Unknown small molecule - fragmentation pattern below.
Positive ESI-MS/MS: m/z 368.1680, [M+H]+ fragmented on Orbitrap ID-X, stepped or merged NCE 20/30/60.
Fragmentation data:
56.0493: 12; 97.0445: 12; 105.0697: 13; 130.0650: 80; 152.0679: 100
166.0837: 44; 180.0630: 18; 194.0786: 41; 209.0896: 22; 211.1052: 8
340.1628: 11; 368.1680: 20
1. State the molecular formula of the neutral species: C17H20F3N5O
2. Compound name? 2-{5-[(4-methylphenyl)methyl]-2H-1,2,3,4-tetrazol-2-yl}-1-[3-(trifluoromethyl)piperidin-1-yl]ethan-1-one
3. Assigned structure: Cc1ccc(Cc2nnn(CC(=O)N3CCCC(C(F)(F)F)C3)n2)cc1
